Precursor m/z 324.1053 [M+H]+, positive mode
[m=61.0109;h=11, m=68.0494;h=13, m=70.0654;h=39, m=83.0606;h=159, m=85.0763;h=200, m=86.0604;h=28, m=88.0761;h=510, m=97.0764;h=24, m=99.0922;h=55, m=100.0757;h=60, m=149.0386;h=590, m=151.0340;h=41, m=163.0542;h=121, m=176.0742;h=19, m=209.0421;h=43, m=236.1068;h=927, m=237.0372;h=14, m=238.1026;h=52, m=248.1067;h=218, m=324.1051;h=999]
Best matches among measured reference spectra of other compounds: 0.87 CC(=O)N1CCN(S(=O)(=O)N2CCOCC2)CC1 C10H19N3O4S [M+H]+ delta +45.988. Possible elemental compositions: C11H21N3O4S2 (+2.1 ppm), C13H23Cl2N3S (-2.9 ppm), C16H18FNO3S (-3.5 ppm); 57 CHNOPSFCl formulas within 10 ppm. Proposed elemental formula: C11H21N3O4S2. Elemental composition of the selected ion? C11H22N3O4S2+. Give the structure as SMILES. CSCC(=O)N1CCN(S(=O)(=O)N2CCOCC2)CC1. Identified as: 2-(methylsulfanyl)-1-[4-(morpholine-4-sulfonyl)piperazin-1-yl]ethan-1-one. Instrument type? Bruker timsTOF Pro 2. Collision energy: stepped 20/40/60 eV. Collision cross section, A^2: 166.5.
